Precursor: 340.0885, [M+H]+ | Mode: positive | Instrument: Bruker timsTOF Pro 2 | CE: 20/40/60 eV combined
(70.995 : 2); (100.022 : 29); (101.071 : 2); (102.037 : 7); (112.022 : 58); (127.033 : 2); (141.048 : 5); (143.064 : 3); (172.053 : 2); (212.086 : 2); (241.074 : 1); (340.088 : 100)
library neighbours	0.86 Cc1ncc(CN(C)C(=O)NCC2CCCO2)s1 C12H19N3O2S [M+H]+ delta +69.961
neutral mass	339.0808
formula	C15H18ClN3O2S
fragments	143.064 C6H11N2S+, 141.048 C6H9N2S+, 112.022 C5H6NS+, 100.022 C4H6NS+
rdbe	8
smiles	Cc1ncc(CN(C)C(=O)NCCOc2ccc(Cl)cc2)s1
